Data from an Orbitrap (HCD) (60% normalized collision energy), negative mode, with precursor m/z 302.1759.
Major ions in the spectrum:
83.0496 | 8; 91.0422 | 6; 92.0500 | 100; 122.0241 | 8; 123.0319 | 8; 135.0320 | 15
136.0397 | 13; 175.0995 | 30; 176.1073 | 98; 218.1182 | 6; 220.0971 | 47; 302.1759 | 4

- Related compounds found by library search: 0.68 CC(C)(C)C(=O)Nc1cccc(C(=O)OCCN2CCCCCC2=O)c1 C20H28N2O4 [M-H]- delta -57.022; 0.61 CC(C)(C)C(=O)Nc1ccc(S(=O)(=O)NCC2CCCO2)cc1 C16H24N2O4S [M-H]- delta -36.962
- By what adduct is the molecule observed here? [M-H]-
- So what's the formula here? C18H25NO3
- Give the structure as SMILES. CCCCC(=O)Nc1ccc(C(=O)OC2CCCCC2)cc1
- Compound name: cyclohexyl 4-(pentanoylamino)benzoate
